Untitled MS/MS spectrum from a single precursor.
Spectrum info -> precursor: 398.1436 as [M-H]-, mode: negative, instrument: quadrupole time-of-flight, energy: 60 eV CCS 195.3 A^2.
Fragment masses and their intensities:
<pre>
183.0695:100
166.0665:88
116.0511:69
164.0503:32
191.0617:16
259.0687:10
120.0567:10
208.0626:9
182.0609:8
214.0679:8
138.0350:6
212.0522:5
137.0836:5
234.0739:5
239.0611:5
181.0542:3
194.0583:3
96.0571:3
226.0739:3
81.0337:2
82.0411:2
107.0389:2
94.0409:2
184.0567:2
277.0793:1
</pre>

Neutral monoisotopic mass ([M-H]-): 398.1436 + 1.0073 = 399.1509 Da
Mass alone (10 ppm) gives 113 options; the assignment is C20H19F2N5O2, error +0.5 ppm, RDBE 13.
Product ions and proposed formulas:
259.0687 C14H9F2N2O-, loss of C6H9N3O
212.0522 C13H7FNO-, loss of C7H11FN4O
208.0626 C11H6N5-, loss of C9H12F2O2
191.0617 C13H7N2-, loss of C7H11F2N3O2
182.0609 C12H8NO-, loss of C8H10F2N4O
166.0665 C12H8N-, loss of C8H10F2N4O2
164.0503 C12H6N-, loss of C8H12F2N4O2
120.0567 C6H6N3-, loss of C14H12F2N2O2
116.0511 C8H6N-, loss of C12H12F2N4O2
Identified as 2-{[4-(difluoromethoxy)phenyl]amino}-N-{5H,6H,7H,8H-[1,2,4]triazolo[1,5-a]pyridin-6-yl}benzamide (C20H19F2N5O2); SMILES: c1(Nc2ccccc2C(=O)NC2CCc3ncnn3C2)ccc(OC(F)F)cc1
